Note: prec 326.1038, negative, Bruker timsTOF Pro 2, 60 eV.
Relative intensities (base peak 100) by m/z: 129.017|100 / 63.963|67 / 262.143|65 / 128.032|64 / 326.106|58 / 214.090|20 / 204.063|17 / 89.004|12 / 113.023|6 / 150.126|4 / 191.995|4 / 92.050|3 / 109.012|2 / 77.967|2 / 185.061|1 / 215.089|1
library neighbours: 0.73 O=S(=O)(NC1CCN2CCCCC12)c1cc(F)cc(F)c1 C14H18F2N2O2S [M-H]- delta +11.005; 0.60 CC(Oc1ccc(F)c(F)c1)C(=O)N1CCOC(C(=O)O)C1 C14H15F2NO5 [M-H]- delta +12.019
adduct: [M-H]-
formula: C16H19F2NO2S
fragments: 214.090 C10H16NO2S-, 191.995 C6H4F2NO2S-, 113.023 C6H3F2-, 63.963 O2S-
smiles: O=S(=O)(NC12CC3CC(CC(C3)C1)C2)c1ccc(F)c(F)c1
